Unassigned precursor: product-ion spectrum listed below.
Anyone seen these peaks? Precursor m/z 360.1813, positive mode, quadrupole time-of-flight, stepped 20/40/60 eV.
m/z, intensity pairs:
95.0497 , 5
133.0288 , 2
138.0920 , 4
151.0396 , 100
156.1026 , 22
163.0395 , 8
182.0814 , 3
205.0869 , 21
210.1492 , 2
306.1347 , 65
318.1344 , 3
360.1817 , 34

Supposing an [M+H]+ ion, M works out to 360.1813 - 1.0073 = 359.1740 Da.
Only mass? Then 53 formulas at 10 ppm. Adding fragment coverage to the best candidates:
C13H25N7O3S +0.2 ppm, 100%
C20H25NO5 +2.1 ppm, 100%
C14H26N5O4P +5.0 ppm, 100%
C13H22FN7O4 +6.4 ppm, 100%
Tied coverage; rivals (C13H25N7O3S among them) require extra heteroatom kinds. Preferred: C20H25NO5, +2.1 ppm, RDBE 9.
Breaking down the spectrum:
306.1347 C16H20NO5+, loss of C4H6
205.0869 C12H13O3+, loss of C8H13NO2
163.0395 C9H7O3+, loss of C11H19NO2
156.1026 C8H14NO2+, loss of C12H12O3
151.0396 C8H7O3+, loss of C12H19NO2
138.0920 C8H12NO+, loss of C12H14O4
95.0497 C6H7O+, loss of C14H19NO4
Suggested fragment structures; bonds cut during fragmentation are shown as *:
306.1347 *Oc1cc(OC)ccc1C(=O)N1CC(C(=O)O)C(C2CC2)C1
205.0869 *C(=O)c1ccc(OC)cc1OCC1CC1
163.0395 *COc1cc(OC)ccc1C(*)=O
156.1026 *N1CC(C(=O)O)C(C2CC2)C1
What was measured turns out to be COc1ccc(C(=O)N2CC(C(=O)O)C(C3CC3)C2)c(OCC2CC2)c1, i.e. C20H25NO5.
